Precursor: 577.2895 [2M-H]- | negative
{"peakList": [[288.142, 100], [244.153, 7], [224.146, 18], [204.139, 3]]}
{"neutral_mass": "289.1489", "formula": "C14H21F2NO3", "fragments": "288.142 C14H20F2NO3-, 224.146 C13H19FNO-, 204.139 C13H18NO-", "smiles": "CC1(C(=O)N2CCCC(C(=O)O)C2)CCC(F)(F)CC1", "name": "1-(4,4-difluoro-1-methylcyclohexanecarbonyl)piperidine-3-carboxylic acid", "instrument": "Bruker timsTOF Pro 2", "collision_energy": "20/40/60 eV combined", "ccs": "235.5"}
